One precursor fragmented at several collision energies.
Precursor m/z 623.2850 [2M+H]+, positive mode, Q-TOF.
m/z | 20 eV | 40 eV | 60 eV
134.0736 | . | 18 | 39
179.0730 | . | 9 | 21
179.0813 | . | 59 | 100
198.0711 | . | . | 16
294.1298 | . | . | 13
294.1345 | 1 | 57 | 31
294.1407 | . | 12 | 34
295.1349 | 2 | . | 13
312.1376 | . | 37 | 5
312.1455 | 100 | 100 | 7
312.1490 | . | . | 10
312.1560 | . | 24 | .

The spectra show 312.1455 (C16H18N5O2+) as the strongest signal at low energy, with 179.0813 (C9H11N2O2+) taking its place at high energy.
fragments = 312.1455 C16H18N5O2+, 294.1345 C16H16N5O+, 179.0813 C9H11N2O2+
formula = C16H17N5O2
smiles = CCc1n[nH]c(=O)c(C(=O)Nc2ccc3[nH]ncc3c2)c1CC
